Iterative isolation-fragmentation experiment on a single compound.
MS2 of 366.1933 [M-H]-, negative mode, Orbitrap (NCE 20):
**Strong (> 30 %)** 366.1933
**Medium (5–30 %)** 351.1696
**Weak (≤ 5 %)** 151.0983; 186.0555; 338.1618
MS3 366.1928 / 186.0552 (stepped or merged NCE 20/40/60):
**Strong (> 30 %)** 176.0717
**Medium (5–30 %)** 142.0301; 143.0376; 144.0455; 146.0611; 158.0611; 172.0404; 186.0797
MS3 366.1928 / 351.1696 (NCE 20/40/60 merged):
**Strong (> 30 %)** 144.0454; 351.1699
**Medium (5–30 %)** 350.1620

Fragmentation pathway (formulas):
C20H24N5O2-, minus C9H16N4 gives C11H8NO2-
C20H24N5O2-, minus CH3 gives C19H21N5O2-
- Which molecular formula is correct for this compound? C20H25N5O2
- 2D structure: CCn1cnnc1C1CCN(C(=O)Cc2c[nH]c3ccc(OC)cc23)CC1
